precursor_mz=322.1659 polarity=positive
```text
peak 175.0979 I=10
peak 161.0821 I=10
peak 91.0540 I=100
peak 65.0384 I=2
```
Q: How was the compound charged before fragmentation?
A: [M+H]+
Q: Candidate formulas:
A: C18H27NS2 (+0.4 ppm), C10H20F5N5O (-0.6 ppm), C10H23N7O3S (+1.0 ppm), C18H19N5O (-1.0 ppm), C10H21ClFN9 (-1.9 ppm); 12 CHNOPSFCl formulas within 5 ppm
Q: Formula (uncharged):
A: C18H19N5O
Q: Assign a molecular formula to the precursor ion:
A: C18H20N5O+
Q: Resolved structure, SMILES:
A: Cn1c(N2CCN(Cc3ccccc3)C(=O)C2)nc2cccnc21
Q: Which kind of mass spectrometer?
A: Orbitrap ID-X
Q: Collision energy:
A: NCE 60%
